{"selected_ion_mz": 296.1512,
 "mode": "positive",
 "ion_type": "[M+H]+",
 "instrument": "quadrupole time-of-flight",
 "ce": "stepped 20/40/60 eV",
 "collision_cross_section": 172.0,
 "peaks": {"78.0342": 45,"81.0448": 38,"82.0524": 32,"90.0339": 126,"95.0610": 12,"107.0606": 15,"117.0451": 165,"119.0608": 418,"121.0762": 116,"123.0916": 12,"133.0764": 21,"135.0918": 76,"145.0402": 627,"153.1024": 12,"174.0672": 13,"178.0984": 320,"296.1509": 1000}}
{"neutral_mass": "295.1433", "precursor_ion": "C16H18N5O+", "fragments": "178.0984 C9H12N3O+, 145.0402 C8H5N2O+, 135.0918 C8H11N2+, 121.0762 C7H9N2+, 119.0608 C7H7N2+, 117.0451 C7H5N2+, 90.0339 C6H4N+, 78.0342 C5H4N+", "formula": "C16H17N5O", "rdbe": "11", "groups": "amide, pyridine, imidazole", "smiles": "O=C(NCC1CCc2nccn2C1)c1cnc2ccccn12"}
